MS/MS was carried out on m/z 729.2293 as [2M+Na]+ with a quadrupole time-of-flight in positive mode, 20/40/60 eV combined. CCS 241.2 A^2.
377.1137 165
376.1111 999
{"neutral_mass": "353.1209", "formula": "C16H20FN3O3S"}
